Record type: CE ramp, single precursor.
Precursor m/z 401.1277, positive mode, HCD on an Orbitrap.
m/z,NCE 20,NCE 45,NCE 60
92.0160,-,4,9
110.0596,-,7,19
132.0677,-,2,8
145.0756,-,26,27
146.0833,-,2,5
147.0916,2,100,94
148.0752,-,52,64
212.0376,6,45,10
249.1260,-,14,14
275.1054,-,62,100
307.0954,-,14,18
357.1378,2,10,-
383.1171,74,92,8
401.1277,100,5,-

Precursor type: [M+H]+
Assign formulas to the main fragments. 383.1171 C19H19N4O3S+; 212.0376 C9H10NO3S+; 147.0916 C9H11N2+; 145.0756 C9H9N2+
What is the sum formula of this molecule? C19H20N4O4S
Structure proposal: Cc1ccc2nc(C)c(NC(=O)c3ccc(S(=O)(=O)N(C)C)cc3)c(=O)n2c1
